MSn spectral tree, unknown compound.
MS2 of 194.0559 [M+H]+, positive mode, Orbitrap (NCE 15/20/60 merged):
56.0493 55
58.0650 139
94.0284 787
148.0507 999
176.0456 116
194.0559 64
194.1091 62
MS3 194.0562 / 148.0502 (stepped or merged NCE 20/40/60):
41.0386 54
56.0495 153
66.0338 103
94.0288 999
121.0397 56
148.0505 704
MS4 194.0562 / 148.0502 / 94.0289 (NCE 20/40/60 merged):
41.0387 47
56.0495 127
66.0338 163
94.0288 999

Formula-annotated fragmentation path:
C8H8N3O3+, minus CH2O2 gives C7H6N3O+, minus C2H2N2 gives C5H4NO+
Suggest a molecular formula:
C8H7N3O3
Structural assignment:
O=c1c2cccn2cnn1CC(=O)O
